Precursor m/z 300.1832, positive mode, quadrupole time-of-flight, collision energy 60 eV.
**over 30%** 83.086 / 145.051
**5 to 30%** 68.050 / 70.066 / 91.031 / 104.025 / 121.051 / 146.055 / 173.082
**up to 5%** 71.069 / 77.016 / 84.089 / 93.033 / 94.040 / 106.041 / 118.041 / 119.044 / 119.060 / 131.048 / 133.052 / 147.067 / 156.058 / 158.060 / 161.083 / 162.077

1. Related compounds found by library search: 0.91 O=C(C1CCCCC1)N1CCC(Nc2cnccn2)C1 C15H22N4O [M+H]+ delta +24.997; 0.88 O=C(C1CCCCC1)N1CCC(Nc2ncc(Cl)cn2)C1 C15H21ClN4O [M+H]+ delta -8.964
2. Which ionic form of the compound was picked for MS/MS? [M+H]+
3. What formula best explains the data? C16H21N5O
4. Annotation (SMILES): C1(C(=O)N2CCC(Nc3cnc(C#N)cn3)C2)CCCCC1
